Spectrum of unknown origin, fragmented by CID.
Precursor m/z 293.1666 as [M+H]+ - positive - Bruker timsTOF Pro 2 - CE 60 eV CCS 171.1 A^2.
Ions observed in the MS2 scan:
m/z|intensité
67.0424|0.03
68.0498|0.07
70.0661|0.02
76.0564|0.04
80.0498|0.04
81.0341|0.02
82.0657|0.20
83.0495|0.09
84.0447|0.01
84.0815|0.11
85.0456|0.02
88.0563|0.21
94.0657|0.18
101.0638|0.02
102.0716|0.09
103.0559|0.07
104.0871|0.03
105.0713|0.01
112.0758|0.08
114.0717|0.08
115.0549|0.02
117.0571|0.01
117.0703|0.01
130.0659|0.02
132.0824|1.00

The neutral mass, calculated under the [M+H]+ assumption, is 293.1666 - 1.0073 = 292.1593 Da.
14 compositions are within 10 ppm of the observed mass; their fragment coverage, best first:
C16H21FN2O2 +2.1 ppm, 91%
C13H22F2N2O3 -1.8 ppm, 89%
C9H18F2N8O +7.4 ppm, 89%
Given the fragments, C16H21FN2O2 is the most plausible formula (+2.1 ppm; RDBE 7).
Product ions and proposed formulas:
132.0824 C6H11FNO+, loss of C10H11NO
88.0563 C4H7FN+, loss of C12H15NO2
84.0815 C5H10N+, loss of C11H12FNO2
83.0495 C5H7O+, loss of C11H15FN2O
82.0657 C5H8N+, loss of C11H14FNO2
Substructure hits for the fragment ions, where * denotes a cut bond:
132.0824 *CN1CC(F)CC1CO
88.0563 *C1CC(F)CN1*
Result: 2-[(2S,4S)-4-fluoro-2-(hydroxymethyl)pyrrolidin-1-yl]-1-(1,2,3,4-tetrahydroisoquinolin-2-yl)ethan-1-one | C16H21FN2O2 | O=C(CN1CC(F)CC1CO)N1CCc2ccccc2C1
